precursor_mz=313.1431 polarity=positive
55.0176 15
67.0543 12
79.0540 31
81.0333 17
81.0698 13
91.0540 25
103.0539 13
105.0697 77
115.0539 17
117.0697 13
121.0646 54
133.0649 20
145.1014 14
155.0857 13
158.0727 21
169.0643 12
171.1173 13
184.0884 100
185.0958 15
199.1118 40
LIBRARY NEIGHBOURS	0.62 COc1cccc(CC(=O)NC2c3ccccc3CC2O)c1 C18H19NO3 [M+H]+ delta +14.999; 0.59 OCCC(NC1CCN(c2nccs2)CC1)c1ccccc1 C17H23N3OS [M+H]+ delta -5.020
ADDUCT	[M+H-H2O]+
CANDIDATE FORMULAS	C19H22O5 (-1.0 ppm), C13H23N4O4P (+2.1 ppm), C12H19FN6O4 (+3.7 ppm), C13H28Cl2N2O3 (-4.0 ppm), C8H24ClN8O2P (+4.7 ppm); 26 CHNOPSFCl formulas within 5 ppm
FORMULA	C19H22O5
FRAGMENTS	199.1118 C14H15O+, 184.0884 C13H12O+, 158.0727 C11H10O+, 133.0649 C9H9O+, 121.0646 C8H9O+, 105.0697 C8H9+, 91.0540 C7H7+, 79.0540 C6H7+
CLASS	Lipids and lipid-like molecules > Prenol lipids > Terpene lactones
NP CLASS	Terpenoids > Diterpenoids
NAME	5'-(furan-3-yl)-4a-hydroxy-4,7-dimethylspiro[5,6,7,8a-tetrahydro-1H-naphthalene-8,3'-oxolane]-2,2'-dione
SMILES	C1(=O)C=C(C)C2(O)CCC(C)C3(CC(c4ccoc4)OC3=O)C2C1
REPORTED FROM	Croton schiedeanus
INSTRUMENT	Orbitrap ID-X
COLLISION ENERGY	NCE 60
